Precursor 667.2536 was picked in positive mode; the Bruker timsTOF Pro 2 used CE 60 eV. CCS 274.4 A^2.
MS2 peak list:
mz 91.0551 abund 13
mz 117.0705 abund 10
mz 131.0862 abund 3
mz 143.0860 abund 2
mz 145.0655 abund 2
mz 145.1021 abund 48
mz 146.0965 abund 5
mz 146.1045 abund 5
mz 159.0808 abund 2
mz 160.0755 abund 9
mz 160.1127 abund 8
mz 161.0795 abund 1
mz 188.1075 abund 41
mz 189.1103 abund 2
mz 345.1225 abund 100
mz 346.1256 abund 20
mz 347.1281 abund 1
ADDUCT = [2M+Na]+
FORMULA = C19H18N2O3
FRAGMENTS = 188.1075 C12H14NO+, 145.1021 C11H13+, 91.0551 C7H7+
SMILES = O=C(c1cc(-c2ccco2)on1)N1CCC(c2ccccc2)CC1
